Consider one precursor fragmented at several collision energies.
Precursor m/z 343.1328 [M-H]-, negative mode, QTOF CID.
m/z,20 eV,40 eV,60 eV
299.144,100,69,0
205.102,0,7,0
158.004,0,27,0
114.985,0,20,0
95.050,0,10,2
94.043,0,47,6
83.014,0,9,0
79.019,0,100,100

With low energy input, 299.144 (C14H23N2O3S-) is the prominent product ion; with high energy input, 79.019 (C5H3O-) is.
Question: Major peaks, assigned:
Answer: 299.144 C14H23N2O3S-, 158.004 C6H6O3S-, 114.985 C4H3O2S-, 95.050 C6H7O-, 94.043 C6H6O-, 79.019 C5H3O-
Question: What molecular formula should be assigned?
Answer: C15H24N2O5S
Question: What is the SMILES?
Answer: c1(C)oc(C)c(C(=O)O)c1S(=O)(=O)N(C)CC1CCN(C)CC1
